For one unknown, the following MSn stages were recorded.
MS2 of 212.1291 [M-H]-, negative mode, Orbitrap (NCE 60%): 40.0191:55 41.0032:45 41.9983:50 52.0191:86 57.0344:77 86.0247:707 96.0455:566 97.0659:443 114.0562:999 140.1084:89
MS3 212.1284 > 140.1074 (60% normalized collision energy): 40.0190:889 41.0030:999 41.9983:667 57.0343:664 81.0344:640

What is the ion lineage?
C11H18NO3- -(C3H4O2)-> C8H14NO-
formula: C11H19NO3
smiles: CC(C)(C)CC(=O)NC1(C(=O)O)CCC1
